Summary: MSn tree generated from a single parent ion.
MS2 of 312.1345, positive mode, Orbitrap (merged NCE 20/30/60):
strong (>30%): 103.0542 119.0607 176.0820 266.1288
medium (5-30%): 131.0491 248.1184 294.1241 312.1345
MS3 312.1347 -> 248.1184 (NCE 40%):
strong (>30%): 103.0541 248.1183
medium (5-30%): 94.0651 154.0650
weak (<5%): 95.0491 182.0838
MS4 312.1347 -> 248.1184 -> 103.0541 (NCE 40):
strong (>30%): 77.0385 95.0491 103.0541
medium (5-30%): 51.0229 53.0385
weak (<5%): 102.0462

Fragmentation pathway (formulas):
C17H18N3O3+ -(CH4O3)-> C16H14N3+ -(C8H7N3)-> C8H7+
Question: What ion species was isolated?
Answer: [M+H]+
Question: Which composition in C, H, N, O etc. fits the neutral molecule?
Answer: C17H17N3O3
Question: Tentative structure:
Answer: O=C(NCC(C(=O)O)c1ccccc1)c1ccnc(C2CC2)n1
